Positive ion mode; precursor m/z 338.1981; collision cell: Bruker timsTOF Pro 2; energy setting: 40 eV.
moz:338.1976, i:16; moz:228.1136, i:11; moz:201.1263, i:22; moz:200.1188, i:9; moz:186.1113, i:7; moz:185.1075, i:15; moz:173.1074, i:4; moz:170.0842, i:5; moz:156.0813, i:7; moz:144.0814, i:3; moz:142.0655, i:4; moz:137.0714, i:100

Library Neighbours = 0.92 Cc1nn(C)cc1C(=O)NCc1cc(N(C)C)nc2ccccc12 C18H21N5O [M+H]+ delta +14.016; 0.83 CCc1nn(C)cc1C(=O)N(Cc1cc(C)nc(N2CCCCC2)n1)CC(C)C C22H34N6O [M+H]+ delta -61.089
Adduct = [M+H]+
Candidate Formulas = C19H23N5O (+1.7 ppm), C17H28N3O2P (-3.2 ppm), C18H27NO5 (+5.6 ppm); 23 CHNOPSFCl formulas within 10 ppm
Formula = C19H23N5O
Fragments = 228.1136 C13H14N3O+, 200.1188 C12H14N3+, 185.1075 C12H13N2+, 156.0813 C11H10N+, 137.0714 C7H9N2O+
Smiles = Cc1nn(C)c(C)c1C(=O)NCc1cc(N(C)C)nc2ccccc12
